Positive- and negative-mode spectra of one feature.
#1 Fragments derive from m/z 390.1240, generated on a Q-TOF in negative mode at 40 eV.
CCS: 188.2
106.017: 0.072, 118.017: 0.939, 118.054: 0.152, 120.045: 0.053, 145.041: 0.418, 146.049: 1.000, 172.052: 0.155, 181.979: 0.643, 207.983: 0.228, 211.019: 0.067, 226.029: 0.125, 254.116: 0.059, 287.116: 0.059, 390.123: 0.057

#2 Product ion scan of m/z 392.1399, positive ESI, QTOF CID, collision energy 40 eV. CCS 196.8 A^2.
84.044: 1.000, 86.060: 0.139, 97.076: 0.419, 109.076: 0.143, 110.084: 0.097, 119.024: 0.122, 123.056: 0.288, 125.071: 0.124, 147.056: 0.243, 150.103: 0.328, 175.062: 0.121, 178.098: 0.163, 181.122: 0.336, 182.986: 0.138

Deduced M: 391.1313 from 390.1240 as [M-H]-; 391.1326 from 392.1399 as [M+H]+.
formula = C17H21N5O4S
fragments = from the [M-H]- precursor, 226.029 C8H8N3O3S-, 207.983 C7H2N3O3S-, 145.041 C8H5N2O-, 120.045 C7H6NO-, 118.054 C7H6N2-
smiles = CCc1noc2ncc(S(=O)(=O)NC3CCOC3c3cnn(CC)c3)cc12
name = 3-ethyl-N-[(2R,3S)-2-(1-ethyl-1H-pyrazol-4-yl)oxolan-3-yl]-[1,2]oxazolo[5,4-b]pyridine-5-sulfonamide
